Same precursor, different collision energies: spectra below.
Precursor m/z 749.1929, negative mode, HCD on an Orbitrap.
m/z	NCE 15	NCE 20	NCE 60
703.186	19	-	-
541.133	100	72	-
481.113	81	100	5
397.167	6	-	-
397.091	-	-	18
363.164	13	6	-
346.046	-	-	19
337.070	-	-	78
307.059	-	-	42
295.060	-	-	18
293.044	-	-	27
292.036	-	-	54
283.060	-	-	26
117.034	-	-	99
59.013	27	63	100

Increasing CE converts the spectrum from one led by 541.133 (C27H25O12-) to one led by 59.013 (C2H3O2-).
Precursor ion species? [M+HCOO]-
Dominant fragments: 703.186 C33H35O17-, 541.133 C27H25O12-, 481.113 C25H21O10-, 397.091 C21H17O8-, 346.046 C20H10O6-, 337.070 C19H13O6-, 307.059 C18H11O5-, 295.060 C17H11O5-
What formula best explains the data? C33H36O17
What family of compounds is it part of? Flavonoids / Flavonoid glycosides
Identify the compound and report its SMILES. COc1c(C2OCC(OC(C)=O)C(OC(C)=O)C2OC(C)=O)c(O)cc2oc(-c3ccc(OC4OC(CO)C(O)C(O)C4O)cc3)cc(=O)c12
